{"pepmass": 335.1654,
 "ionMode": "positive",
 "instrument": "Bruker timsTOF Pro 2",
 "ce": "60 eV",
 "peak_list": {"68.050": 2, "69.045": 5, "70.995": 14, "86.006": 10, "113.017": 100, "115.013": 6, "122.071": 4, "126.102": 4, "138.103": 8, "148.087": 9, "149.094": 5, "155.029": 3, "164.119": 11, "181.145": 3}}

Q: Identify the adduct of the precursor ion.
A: [M+H]+
Q: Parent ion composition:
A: C15H23N6OS+
Q: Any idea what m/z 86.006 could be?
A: C3H4NS+
Q: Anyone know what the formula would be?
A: C15H22N6OS
Q: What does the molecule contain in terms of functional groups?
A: amide, secondary amine, thiazole
Q: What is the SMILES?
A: c1(C(C)C)nc2n(n1)CC(NCc1csc(NC(C)=O)n1)CC2
